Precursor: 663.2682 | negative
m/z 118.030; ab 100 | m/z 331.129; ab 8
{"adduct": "[2M-H]-", "formula": "C17H20N2O5", "fragments": "331.129 C17H19N2O5-; 118.030 C7H4NO-", "smiles": "CC(Oc1ccccc1C#N)C(=O)N(CC(=O)O)C1CCOCC1", "instrument": "Bruker timsTOF Pro 2", "collision_energy": "40 eV", "ccs": "258.0"}
